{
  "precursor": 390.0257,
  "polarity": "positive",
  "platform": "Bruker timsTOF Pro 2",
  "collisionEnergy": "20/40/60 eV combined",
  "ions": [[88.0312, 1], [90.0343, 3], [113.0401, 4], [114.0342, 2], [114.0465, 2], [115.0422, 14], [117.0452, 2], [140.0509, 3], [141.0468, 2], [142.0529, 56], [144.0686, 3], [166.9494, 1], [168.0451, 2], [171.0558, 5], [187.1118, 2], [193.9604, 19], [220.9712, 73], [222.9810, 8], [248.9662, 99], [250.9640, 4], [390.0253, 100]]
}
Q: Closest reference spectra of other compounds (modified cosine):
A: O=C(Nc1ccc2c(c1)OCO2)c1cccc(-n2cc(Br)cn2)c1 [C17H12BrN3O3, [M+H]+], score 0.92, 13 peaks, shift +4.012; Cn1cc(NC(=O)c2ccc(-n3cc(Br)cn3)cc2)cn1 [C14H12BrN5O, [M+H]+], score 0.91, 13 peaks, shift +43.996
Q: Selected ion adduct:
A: [M+H]+
Q: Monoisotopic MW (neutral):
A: 389.0175
Q: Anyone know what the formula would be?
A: C17H13BrFN3O2
Q: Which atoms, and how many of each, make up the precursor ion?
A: C17H14BrFN3O2+
Q: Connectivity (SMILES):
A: COc1ccc(F)c(NC(=O)c2cccc(-n3cc(Br)cn3)c2)c1
